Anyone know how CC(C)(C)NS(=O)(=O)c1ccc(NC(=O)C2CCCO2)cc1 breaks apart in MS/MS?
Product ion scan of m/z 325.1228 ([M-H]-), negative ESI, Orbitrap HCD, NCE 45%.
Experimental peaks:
67.018:10[C4H3O-] 92.050:19[C6H6N-] 106.029:3 118.029:3[C7H4NO-] 122.024:52 123.031:5 134.024:8 135.035:8[C4H9NO2S-] 150.018:11 160.075:7[C10H10NO-] 172.076:3 181.990:54[C7H4NO3S-] 189.078:100[C11H11NO2-] 190.086:73[C11H12NO2-] 192.065:6 197.001:13 205.073:18 227.084:16 269.058:3 325.120:41[C15H21N2O4S-]
